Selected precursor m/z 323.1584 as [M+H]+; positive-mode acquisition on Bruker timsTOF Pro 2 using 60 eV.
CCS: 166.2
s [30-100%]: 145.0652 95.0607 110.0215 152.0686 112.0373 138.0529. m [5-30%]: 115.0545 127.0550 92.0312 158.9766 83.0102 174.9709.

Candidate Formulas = C14H21F3N2O3 (+2.2 ppm), C10H20F2N8S (+3.6 ppm), C13H23FN2O6 (-9.0 ppm); 40 CHNOPSFCl formulas within 10 ppm
Formula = C14H21F3N2O3
Fragments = 152.0686 C6H9F3N+; 112.0373 C3H5F3N+; 110.0215 C3H3F3N+
Smiles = CN(CC1CC(O)C1)C(=O)C1CCCN(CC(F)(F)F)C1=O
